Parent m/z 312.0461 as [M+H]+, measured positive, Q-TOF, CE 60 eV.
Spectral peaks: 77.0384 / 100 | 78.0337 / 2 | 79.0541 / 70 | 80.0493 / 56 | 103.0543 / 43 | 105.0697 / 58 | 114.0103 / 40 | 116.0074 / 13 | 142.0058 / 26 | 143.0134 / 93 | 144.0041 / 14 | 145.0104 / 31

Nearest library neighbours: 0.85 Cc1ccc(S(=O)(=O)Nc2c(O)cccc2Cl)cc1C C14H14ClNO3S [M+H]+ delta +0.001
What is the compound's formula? C14H14ClNO3S
Precursor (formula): C14H15ClNO3S+
Main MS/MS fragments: 105.0697 C8H9+, 80.0493 C5H6N+, 77.0384 C6H5+
Candidate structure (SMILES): Cc1ccc(S(=O)(=O)Nc2cc(Cl)ccc2O)cc1C
